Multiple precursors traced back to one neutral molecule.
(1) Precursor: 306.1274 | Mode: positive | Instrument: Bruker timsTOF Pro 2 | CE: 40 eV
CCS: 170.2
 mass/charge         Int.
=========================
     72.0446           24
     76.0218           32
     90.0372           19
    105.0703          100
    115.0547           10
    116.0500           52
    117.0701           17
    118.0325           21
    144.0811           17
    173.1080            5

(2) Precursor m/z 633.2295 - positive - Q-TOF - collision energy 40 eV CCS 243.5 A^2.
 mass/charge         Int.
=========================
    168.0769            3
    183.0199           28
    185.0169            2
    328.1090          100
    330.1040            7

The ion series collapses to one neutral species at 305.1201 from 306.1274 as [M+H]+, 305.1201 from 633.2295 as [2M+Na]+.
Formula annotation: C15H19N3O2S. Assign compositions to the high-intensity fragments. from the [2M+Na]+ precursor, 328.1090 C15H19N3NaO2S+. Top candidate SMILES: CC(Cc1nnc(SCC(=O)N(C)C)o1)c1ccccc1.
